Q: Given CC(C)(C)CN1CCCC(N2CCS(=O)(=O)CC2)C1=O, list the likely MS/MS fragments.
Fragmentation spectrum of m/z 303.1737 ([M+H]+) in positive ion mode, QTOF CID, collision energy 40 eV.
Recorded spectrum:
70.0662:9 108.0814:2 124.1127:3 140.1440:48 142.1597:3 188.0748:100 190.0908:6
